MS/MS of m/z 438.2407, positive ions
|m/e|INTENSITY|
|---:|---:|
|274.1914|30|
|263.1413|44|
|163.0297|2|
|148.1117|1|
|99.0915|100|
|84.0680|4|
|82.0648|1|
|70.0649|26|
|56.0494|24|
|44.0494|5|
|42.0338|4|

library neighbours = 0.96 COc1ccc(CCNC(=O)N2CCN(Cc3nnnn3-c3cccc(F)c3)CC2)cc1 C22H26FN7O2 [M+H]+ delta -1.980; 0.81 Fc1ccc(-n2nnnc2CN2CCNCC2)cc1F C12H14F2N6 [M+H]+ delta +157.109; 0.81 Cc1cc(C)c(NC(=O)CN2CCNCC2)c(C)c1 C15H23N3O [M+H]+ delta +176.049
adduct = [M+H]+
neutral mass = 437.2339
formula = C23H28FN7O
fragments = 274.1914 C16H24N3O+; 263.1413 C12H16FN6+; 99.0915 C5H11N2+
rdbe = 13
groups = tertiary amine; urea; benzene ring; piperazine; aryl fluoride
smiles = C(c1nnnn1-c1ccc(F)cc1)N1CCN(C(=O)Nc2ccc(C(C)(C)C)cc2)CC1
instrument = Orbitrap ID-X, MSn scans merged into one pseudo-MS2
collision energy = stepped or merged NCE 15/20/40/60
